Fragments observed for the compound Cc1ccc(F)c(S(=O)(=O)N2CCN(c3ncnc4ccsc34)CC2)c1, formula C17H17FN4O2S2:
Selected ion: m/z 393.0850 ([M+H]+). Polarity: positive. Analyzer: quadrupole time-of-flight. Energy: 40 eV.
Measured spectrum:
136.0095; 13 (C6H4N2S+) | 150.0251; 6 | 152.0282; 22 (C6H6N3S+) | 164.0282; 23 (C7H6N3S+) | 165.0362; 100 | 176.0282; 3 (C8H6N3S+) | 177.0375; 12 | 178.0440; 33 | 187.0986; 18 | 191.0389; 2 (C8H7N4S+) | 192.0594; 6 (C9H10N3S+) | 193.0676; 12 | 205.0550; 2 | 219.0703; 20 (C10H11N4S+) | 220.0782; 13 | 393.0859; 78 (C17H18FN4O2S2+)
CCS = 186.9
